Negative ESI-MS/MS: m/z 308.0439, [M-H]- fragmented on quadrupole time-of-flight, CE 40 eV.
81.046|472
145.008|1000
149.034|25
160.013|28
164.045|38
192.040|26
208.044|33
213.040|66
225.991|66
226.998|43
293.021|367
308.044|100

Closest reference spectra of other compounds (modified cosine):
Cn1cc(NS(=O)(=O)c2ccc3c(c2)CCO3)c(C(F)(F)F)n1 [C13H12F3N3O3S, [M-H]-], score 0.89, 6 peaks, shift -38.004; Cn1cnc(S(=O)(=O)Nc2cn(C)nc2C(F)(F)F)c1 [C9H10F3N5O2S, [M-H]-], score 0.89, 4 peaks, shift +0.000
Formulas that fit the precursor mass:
C9H10F3N5O2S (+1.4 ppm), C8H14F3NO6S (+5.8 ppm), C14H15NO3S2 (+6.0 ppm); 64 CHNOPSFCl formulas within 10 ppm
Anyone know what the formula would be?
C9H10F3N5O2S
Formula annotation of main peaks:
293.021 C8H6F3N5O2S-; 226.998 C5H4F3N3O2S-; 225.991 C5H3F3N3O2S-; 145.008 C4H5N2O2S-; 81.046 C4H5N2-
In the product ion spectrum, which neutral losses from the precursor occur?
CH3 (a methyl radical) to 293.021
Moieties:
sulfonamide; pyrazole; trifluoromethyl
Q: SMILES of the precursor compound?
Cn1cc(S(=O)(=O)Nc2cn(C)nc2C(F)(F)F)cn1
